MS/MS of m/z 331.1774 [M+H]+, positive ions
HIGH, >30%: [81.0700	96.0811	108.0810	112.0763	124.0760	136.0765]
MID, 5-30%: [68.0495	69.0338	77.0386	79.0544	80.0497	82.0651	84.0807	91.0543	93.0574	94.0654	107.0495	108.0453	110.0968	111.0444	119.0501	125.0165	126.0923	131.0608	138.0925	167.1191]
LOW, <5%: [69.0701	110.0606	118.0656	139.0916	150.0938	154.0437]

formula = C17H22N4O3
precursor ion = C17H23N4O3+
fragments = 136.0765 C8H10NO+, 112.0763 C6H10NO+, 108.0810 C7H10N+, 96.0811 C6H10N+, 81.0700 C6H9+
rdbe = 9
smiles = CNC(=O)CC1(O)CCCN(Cc2nc(-c3ccccc3)no2)C1
instrument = Bruker timsTOF Pro 2
collision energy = 60 eV
ccs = 182.2
